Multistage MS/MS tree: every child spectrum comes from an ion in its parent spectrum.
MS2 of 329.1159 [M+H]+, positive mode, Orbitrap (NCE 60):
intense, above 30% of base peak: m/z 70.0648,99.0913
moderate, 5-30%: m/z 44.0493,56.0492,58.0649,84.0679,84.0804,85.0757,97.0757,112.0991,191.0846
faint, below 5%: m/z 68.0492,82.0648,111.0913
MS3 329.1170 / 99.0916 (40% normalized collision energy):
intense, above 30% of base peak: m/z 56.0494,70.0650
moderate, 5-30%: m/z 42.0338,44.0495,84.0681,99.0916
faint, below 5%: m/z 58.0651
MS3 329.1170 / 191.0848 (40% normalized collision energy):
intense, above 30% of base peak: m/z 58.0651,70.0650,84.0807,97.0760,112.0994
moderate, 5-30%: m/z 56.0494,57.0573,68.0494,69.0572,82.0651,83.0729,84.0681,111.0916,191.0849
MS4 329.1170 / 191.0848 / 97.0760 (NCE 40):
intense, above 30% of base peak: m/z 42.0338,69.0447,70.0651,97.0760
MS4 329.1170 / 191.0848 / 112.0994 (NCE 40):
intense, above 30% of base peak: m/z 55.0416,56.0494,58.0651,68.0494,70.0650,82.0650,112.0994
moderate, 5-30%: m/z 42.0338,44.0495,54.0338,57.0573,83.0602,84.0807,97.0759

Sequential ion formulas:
C14H21N2O5S+, minus C9H10O5S gives C5H11N2+
C14H21N2O5S+, minus C7H6O3 gives C7H15N2O2S+, minus C2H6O2S gives C5H9N2+
C14H21N2O5S+, minus C7H6O3 gives C7H15N2O2S+, minus CH3O2S gives C6H12N2+
Elemental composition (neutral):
C14H20N2O5S
Inferred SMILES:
CS(=O)(=O)N1CCN(CCOc2cccc(C(=O)O)c2)CC1
